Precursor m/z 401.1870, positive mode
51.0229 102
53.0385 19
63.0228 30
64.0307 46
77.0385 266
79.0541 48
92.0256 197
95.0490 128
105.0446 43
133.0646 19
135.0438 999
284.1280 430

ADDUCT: [M+H]+
NEUTRAL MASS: 400.1787
CANDIDATE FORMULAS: C25H24N2O3 (+2.6 ppm), C17H28F4N2O2S (-2.6 ppm), C16H29N6O2PS (-3.3 ppm), C25H24F4 (-4.2 ppm); 54 CHNOPSFCl formulas within 5 ppm
FORMULA: C25H24N2O3
SMILES: c1(C(=O)NCC(c2ccc(OC)cc2)c2c[nH]c3ccccc23)ccccc1OC
INSTRUMENT: Orbitrap ID-X, MSn scans merged into one pseudo-MS2
COLLISION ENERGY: stepped or merged NCE 15/20/40/60
